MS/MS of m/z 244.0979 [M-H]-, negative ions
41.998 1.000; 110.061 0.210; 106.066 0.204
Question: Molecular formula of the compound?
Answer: C14H15NO3
Question: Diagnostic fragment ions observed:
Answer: 41.998 = cyanate
Question: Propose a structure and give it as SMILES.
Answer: OC(=O)c1cc(NC(=O)C2CC=CC2)ccc1C
Question: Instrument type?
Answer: Orbitrap ID-X
Question: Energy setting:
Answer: NCE 60%
